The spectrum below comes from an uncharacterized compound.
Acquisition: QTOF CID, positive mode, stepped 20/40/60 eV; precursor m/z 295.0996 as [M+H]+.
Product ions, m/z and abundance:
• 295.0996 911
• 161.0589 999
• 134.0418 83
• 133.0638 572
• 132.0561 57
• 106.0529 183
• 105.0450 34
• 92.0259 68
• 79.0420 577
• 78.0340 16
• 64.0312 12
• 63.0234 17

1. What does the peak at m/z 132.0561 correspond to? C7H6N3+
2. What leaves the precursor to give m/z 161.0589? C8H5FN
3. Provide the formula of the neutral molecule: C16H11FN4O
4. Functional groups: nitrile; benzene ring; aryl fluoride
5. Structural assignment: c1c(OCc2ccc(C#N)cc2F)cccc1-n1cncn1
